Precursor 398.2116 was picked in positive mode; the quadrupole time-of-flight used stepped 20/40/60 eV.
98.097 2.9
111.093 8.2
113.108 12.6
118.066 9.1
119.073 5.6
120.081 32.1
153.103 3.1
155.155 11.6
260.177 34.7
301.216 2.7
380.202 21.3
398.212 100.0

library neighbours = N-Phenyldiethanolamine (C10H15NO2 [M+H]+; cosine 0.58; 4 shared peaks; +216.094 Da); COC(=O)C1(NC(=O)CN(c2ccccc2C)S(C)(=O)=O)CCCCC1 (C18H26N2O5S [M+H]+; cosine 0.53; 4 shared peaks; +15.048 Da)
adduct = [M+H]+
candidate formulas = C19H31N3O4S (+2.0 ppm), C16H30ClF2N5O2 (-3.2 ppm), C13H32N7O3PS (+4.6 ppm), C18H34Cl2FN3O (-5.0 ppm); 64 CHNOPSFCl formulas within 10 ppm
formula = C19H31N3O4S
smiles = Cc1ccccc1N(CC(=O)N1CCN(CC(C)(C)O)C(C)C1)S(C)(=O)=O
